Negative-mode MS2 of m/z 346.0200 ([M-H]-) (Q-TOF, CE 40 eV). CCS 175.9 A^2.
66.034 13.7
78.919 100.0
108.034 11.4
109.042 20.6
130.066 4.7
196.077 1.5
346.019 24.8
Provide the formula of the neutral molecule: C15H14BrN3O2
Connectivity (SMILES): NC(=O)c1c[nH]c(C(=O)N2CCc3c(Br)cccc3C2)c1
